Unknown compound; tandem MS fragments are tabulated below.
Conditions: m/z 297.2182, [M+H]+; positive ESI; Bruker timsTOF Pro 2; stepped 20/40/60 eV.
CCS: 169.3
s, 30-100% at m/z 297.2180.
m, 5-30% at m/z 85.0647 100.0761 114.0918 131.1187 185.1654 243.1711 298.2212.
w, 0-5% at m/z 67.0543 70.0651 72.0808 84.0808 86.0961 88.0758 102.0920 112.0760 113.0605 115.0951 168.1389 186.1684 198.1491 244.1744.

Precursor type [M+H]+; M(neutral) = 297.2182 - 1.0073 = 296.2109 Da.
Candidate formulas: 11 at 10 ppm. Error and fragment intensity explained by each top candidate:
C9H28N8OS +0.8 ppm, 54%
C16H28N2O3 +3.1 ppm, 79%
C10H29N6O2P +6.6 ppm, 59%
C11H26F2N6O -9.1 ppm, 57%
Chosen: C16H28N2O3. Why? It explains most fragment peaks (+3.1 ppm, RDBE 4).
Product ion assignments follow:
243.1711 C12H23N2O3+, loss of C4H6
185.1654 C10H21N2O+, loss of C6H8O2
168.1389 C10H18NO+, loss of C6H11NO2
131.1187 C6H15N2O+, loss of C10H14O2
114.0918 C6H12NO+, loss of C10H17NO2
112.0760 C6H10NO+, loss of C10H19NO2
100.0761 C5H10NO+, loss of C11H19NO2; methylene-morpholinium
88.0758 C4H10NO+, loss of C12H19NO2
85.0647 C5H9O+, loss of C11H20N2O2
Fragments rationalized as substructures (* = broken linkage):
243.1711 *N(CC1CN(C)CCO1)C(=O)C1CCCOC1
185.1654 *N(CC1CC1)CC1CN(C)CCO1
131.1187 *N(*)CC1CN(C)CCO1
114.0918 *CC1CN(C)CCO1
Match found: C16H28N2O3 / CN1CCOC(CN(CC2CC2)C(=O)C2CCCOC2)C1
Stereochemistry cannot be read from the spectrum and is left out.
